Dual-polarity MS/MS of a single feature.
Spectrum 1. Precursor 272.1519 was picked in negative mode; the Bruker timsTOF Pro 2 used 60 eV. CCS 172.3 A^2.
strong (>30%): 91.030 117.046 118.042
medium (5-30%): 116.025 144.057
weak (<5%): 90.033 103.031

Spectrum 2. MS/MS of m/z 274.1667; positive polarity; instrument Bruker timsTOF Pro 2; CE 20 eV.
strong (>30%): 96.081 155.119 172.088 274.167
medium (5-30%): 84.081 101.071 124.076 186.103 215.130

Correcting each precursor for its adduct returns 273.1592 from 272.1519 as [M-H]-; 273.1594 from 274.1667 as [M+H]+.
Which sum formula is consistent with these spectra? C14H19N5O
Assign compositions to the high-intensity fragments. from the [M-H]- precursor, 144.057 C8H6N3-, 118.042 C6H4N3-, 117.046 C7H5N2-, 116.025 C6H2N3-, 91.030 C5H3N2-
Any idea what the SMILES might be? C1CC(Nc2ccc(C#N)cn2)CCN1CC(=O)NC
Library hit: 2-{4-[(5-cyanopyridin-2-yl)amino]piperidin-1-yl}-N-methylacetamide
